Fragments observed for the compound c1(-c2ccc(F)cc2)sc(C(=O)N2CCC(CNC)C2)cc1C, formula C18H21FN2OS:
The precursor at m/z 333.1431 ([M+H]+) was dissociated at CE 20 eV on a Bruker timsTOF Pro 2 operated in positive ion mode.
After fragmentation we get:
**Major (above 30% of base peak)** 333.143 [C18H22FN2OS+] 219.028 [C12H8FOS+] 141.103 [C7H13N2O+]
CCS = 184.8
